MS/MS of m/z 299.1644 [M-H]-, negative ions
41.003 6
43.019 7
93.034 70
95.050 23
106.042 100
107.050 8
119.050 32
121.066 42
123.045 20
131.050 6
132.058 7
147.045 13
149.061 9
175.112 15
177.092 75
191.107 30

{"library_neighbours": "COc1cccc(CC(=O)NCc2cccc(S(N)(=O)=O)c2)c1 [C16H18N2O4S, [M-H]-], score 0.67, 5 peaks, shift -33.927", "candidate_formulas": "C14H25ClN4O (0.0 ppm), C19H24O3 (-2.9 ppm), C11H26ClFN4O2 (-3.8 ppm); 9 CHNOPSFCl formulas within 5 ppm", "formula": "C19H24O3", "class": "Linear diarylheptanoids", "np_class": "Shikimates and Phenylpropanoids > Diarylheptanoids", "smiles": "Oc1ccc(CCCCC(O)CCc2ccc(O)cc2)cc1", "name": "(+)-Centrolobol", "reported_from": "Parthenocissus tricuspidata, Acer maximowiczianum and others", "instrument": "Orbitrap ID-X", "collision_energy": "NCE 60%"}
